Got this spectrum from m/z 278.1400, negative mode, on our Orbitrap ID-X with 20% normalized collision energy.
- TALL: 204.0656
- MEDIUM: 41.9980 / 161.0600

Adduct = [M-H]-
Formula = C15H21NO4
Smiles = Cc1ccc(CC(NC(=O)OC(C)(C)C)C(=O)O)cc1
